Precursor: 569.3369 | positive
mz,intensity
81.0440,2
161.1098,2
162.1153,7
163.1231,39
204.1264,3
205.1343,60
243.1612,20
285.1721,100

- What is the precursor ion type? [2M+H]+
- Molecular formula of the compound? C16H20N4O
- Key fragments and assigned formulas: 285.1721 C16H21N4O+; 205.1343 C12H17N2O+; 163.1231 C10H15N2+
- 2D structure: CC(=O)N1CC(C)CN(Cc2cc[nH]n2)c2ccccc21
- Which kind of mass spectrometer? Bruker timsTOF Pro 2
- Energy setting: stepped 20/40/60 eV
- CCS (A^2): 227.1
